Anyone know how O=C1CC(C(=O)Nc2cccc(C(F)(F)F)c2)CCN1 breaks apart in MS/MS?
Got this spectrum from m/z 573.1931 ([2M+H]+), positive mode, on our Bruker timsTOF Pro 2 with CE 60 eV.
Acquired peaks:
**Tall** 98.060 [C5H8NO+] / 126.055 [C6H8NO2+]
**Medium** 270.073 [C13H11F3NO2+]
**Short** 70.064 [C4H8N+]
